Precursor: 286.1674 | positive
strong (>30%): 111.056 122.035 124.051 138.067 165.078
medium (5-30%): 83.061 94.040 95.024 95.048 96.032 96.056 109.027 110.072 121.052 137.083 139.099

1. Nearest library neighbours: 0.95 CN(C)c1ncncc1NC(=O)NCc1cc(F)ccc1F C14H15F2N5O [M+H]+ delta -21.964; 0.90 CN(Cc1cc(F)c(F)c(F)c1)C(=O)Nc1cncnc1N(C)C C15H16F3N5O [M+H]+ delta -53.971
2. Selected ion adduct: [M+H]+
3. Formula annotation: C15H19N5O
4. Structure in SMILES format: CC(NC(=O)Nc1cncnc1N(C)C)c1ccccc1
5. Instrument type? Bruker timsTOF Pro 2
6. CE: 60 eV
